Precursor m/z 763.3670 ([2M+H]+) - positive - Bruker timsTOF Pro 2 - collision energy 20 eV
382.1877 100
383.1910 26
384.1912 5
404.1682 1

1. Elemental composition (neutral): C20H23N5O3
2. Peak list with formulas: 382.1877 C20H24N5O3+
